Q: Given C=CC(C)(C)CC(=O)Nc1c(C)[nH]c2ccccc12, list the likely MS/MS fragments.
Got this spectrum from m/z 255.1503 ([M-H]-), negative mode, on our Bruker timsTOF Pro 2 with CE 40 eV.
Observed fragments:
102.0353 26
126.0929 76
130.0664 18
143.0630 34
144.0691 100
145.0780 50
157.0399 75
171.0557 21
